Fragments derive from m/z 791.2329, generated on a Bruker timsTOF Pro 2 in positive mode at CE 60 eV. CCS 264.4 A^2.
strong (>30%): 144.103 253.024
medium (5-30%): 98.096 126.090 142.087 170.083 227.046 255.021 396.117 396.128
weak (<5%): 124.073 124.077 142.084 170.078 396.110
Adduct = [2M+H]+
Formula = C18H19F2N3O3S
Groups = carboxylic acid; urea; benzene ring; piperidine; thiazole; aryl fluoride
Smiles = CC1CN(C(=O)Nc2ncc(Cc3ccc(F)c(F)c3)s2)CCC1C(=O)O
